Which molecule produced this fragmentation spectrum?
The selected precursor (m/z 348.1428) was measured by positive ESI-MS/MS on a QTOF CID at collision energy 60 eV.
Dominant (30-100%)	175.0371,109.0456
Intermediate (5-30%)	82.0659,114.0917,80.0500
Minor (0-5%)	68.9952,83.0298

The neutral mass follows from [M+H]+ as 348.1428 - 1.0073 = 347.1355 Da.
Of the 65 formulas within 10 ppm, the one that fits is C16H20F3NO4 (+3.1 ppm, RDBE 6).
Reading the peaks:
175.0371 C8H6F3O+, loss of C8H15NO3
114.0917 C6H12NO+, loss of C10H9F3O3
82.0659 C5H8N+, loss of C11H13F3O4
68.9952 CF3+, loss of C15H21NO4
Annotated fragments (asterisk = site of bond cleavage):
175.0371 *Cc1ccc(OC(F)(F)F)cc1
68.9952 *C(F)(F)F
Everything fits COCC1CC(OC)CN1C(=O)Cc1ccc(OC(F)(F)F)cc1, a C16H20F3NO4 molecule.
This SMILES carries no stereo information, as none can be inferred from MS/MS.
